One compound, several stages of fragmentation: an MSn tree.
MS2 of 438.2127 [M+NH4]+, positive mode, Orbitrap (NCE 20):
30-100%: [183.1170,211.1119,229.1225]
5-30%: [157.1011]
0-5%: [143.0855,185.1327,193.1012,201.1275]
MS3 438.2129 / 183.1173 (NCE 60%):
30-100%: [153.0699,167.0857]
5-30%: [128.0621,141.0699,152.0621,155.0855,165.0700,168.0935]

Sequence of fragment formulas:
C22H32NO8+, minus C8H17NO8 gives C14H15+
Formula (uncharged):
C22H28O8
To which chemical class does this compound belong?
Lipids and lipid-like molecules > Prenol lipids
Predicted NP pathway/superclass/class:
Terpenoids; Sesquiterpenoids; Germacrane sesquiterpenoids
Report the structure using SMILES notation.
C=C1C(=O)OC2C=C(C)C(OC(C)=O)CC=C(C)CC(OC(=O)C(=CCO)CO)C12
